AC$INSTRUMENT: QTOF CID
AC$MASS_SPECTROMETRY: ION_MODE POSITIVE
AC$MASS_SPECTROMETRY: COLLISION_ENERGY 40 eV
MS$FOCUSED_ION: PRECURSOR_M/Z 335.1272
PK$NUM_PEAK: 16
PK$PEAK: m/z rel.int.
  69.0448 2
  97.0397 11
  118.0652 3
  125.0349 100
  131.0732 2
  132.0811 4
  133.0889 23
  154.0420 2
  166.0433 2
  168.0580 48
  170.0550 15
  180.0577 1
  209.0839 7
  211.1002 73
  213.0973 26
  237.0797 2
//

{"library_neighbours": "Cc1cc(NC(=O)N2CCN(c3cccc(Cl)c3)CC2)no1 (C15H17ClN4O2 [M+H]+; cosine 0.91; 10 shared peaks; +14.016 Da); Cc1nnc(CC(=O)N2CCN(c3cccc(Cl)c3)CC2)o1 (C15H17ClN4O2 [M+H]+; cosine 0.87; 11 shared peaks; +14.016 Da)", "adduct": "[M+H]+", "neutral_mass": "334.1197", "formula": "C16H19ClN4O2", "fragments": "211.1002 C11H16ClN2+; 168.0580 C9H11ClN+; 125.0349 C5H5N2O2+", "smiles": "Cc1c(Cl)cccc1N1CCN(C(=O)c2c[nH]c(=O)n2C)CC1"}
